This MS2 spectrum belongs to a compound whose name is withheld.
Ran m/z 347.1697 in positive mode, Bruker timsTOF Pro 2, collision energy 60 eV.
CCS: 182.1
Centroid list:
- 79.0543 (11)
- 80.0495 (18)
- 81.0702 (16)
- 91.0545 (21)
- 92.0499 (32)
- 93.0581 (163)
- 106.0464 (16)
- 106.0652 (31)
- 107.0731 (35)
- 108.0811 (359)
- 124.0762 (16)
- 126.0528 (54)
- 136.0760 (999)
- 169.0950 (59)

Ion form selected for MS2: [M+H]+
Anyone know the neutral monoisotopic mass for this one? 346.1617
What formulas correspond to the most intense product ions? 169.0950 C6H12F3N2+, 136.0760 C8H10NO+, 126.0528 C4H7F3N+, 108.0811 C7H10N+, 92.0499 C6H6N+
Candidate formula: C15H21F3N4O2
Compute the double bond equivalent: 6
Propose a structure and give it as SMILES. N(Cc1c(C)cc(C)[nH]c1=O)C(=O)N1CCN(CC(F)(F)F)CC1
